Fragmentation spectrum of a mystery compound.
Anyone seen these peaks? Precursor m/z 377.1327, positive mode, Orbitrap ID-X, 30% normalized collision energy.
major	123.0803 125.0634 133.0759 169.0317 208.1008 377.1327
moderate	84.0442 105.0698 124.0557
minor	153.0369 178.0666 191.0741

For [M+H]+ the neutral molecule weighs 377.1327 - 1.0073 = 376.1254.
Mass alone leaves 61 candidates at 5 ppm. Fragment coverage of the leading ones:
C11H17FN8O6 -0.2 ppm, 100%
C19H21FN2O3S -0.7 ppm, 100%
C14H22ClFN6OS +1.6 ppm, 100%
C12H21FN8OS2 -2.5 ppm, 100%
In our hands C19H21FN2O3S and C11H17FN8O6 covered the product ions equally; we went with C19H21FN2O3S (-0.7 ppm, RDBE 10).
Explaining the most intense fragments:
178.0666 C10H9FNO+, loss of C9H13NO2S
169.0317 C8H9O2S+, loss of C11H13FN2O
153.0369 C8H9OS+, loss of C11H13FN2O2
124.0557 C7H7FN+, loss of C12H15NO3S
105.0698 C8H9+, loss of C11H13FN2O3S
84.0442 C4H6NO+, loss of C15H16FNO2S
The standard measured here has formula C19H21FN2O3S and structure Cc1ccc(S(=O)(=O)NCC2CC(=O)N(c3ccc(F)cc3)C2)cc1C.
